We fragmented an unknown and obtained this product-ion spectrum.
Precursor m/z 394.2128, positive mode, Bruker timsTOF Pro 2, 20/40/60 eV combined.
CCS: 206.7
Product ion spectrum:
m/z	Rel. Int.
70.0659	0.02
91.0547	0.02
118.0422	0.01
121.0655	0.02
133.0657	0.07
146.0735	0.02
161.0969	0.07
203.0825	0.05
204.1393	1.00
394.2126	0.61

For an [M+H]+ ion, the uncharged species has mass 394.2128 - 1.0073 = 393.2055 Da.
Filtering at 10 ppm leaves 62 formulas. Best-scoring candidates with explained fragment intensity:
C23H27N3O3 +0.7 ppm, 100%
C16H27N9OS -1.0 ppm, 100%
C13H25F2N9O3 +1.7 ppm, 100%
C20H28FN3O4 -2.2 ppm, 100%
C18H28ClN7O +2.9 ppm, 100%
Result: C23H27N3O3 (+0.7 ppm, RDBE 12). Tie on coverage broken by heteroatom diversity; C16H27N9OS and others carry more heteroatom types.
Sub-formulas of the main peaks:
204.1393 C13H18NO+, loss of C10H10N2O2
203.0825 C11H11N2O2+, loss of C12H17NO
161.0969 C11H13O+, loss of C12H15N3O2
133.0657 C9H9O+, loss of C14H19N3O2
Substructure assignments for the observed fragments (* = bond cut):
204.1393 *CN1CCC(c2cccc(OC)c2)CC1
203.0825 *Cc1nc2cc(C(=O)O)ccc2n1CC
ID: N1(Cc2nc3cc(C(=O)O)ccc3n2CC)CCC(c2cccc(OC)c2)CC1  FORMULA: C23H27N3O3
